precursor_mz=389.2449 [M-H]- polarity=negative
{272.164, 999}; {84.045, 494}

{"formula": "C22H34N2O4", "groups": "ester; amide; methoxy; benzene ring", "smiles": "COC(=O)CCCNC(=O)C(CC(C)C)NC(=O)c1ccc(C(C)(C)C)cc1", "instrument": "Orbitrap ID-X", "collision_energy": "stepped or merged NCE 15/20/60"}
